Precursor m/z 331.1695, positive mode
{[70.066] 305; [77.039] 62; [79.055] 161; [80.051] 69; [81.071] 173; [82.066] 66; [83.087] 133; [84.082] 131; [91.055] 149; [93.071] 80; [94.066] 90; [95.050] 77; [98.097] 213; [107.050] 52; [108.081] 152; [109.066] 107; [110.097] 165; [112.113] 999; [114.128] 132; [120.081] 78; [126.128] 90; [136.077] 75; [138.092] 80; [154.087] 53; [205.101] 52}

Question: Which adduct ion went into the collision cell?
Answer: [M+H]+
Question: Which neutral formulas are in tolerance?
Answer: C15H23F5O2 (+1.2 ppm), C15H26N2O4S (+2.7 ppm), C18H22F4O (+4.7 ppm), C21H21F3 (+8.1 ppm), C12H28Cl2N4O2 (+10.0 ppm); 47 CHNOPSFCl formulas within 10 ppm
Question: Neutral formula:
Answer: C15H26N2O4S
Question: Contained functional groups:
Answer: carboxylic acid, sulfonamide, piperidine, pyrrolidine
Question: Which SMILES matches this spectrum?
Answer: CCC1CCN(S(=O)(=O)N2CC(C(=O)O)C(C3CC3)C2)CC1
Question: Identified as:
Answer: rac-(3R,4R)-4-cyclopropyl-1-[(4-ethylpiperidin-1-yl)sulfonyl]pyrrolidine-3-carboxylic acid
Question: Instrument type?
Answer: Bruker timsTOF Pro 2
Question: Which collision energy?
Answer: 40 eV
Question: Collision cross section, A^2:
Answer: 173.8
